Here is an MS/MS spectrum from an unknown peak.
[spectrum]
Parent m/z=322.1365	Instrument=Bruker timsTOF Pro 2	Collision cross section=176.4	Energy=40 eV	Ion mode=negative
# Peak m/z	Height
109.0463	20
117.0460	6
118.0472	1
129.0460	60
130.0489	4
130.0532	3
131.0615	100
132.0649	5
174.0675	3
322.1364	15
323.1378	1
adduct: [M-H]-
neutral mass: 323.1434
fragments: 131.0615 C8H7N2-, 129.0460 C8H5N2-, 109.0463 C7H6F-
formula: C19H18FN3O
rdbe: 12
smiles: [nH]1cc(CC(=O)NC2CCCc3ccc(F)cc32)c2cccnc12
